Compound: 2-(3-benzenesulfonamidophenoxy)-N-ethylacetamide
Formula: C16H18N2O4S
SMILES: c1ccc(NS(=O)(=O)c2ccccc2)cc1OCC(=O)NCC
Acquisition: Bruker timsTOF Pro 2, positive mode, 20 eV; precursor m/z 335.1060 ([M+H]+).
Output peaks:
mz,intensity
77.0388,5
86.0600,7
109.0528,9
110.0607,6
122.0606,3
141.0012,12
149.0477,17
164.0348,3
176.0957,7
177.1006,4
184.0749,5
193.0971,3
194.1053,87
198.0923,17
232.0430,10
250.0533,21
262.0535,20
300.0936,2
317.0976,5
335.1058,100
